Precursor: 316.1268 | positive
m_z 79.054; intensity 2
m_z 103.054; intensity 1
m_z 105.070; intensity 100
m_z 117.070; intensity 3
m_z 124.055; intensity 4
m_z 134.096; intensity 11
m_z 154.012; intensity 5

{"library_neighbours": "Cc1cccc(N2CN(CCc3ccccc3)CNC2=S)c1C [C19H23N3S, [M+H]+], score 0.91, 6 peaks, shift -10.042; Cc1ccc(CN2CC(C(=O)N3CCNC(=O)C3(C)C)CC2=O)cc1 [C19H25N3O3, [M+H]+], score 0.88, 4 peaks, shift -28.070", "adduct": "[M+H]+", "candidate_formulas": "C7H16F3N9S (-2.0 ppm), C17H18FN3S (-3.2 ppm), C17H15F2N3O (+3.8 ppm), C10H23FN3O3PS (+4.3 ppm), C11H18ClN7O2 (-4.8 ppm); 23 CHNOPSFCl formulas within 5 ppm", "formula": "C17H18FN3S", "fragments": "154.012 C7H5FNS+, 134.096 C9H12N+, 105.070 C8H9+", "groups": "tertiary amine, aniline nitrogen, benzene ring, aryl fluoride", "smiles": "Fc1ccc(N2CN(CCc3ccccc3)CNC2=S)cc1", "instrument": "Orbitrap ID-X", "collision_energy": "NCE 60%"}
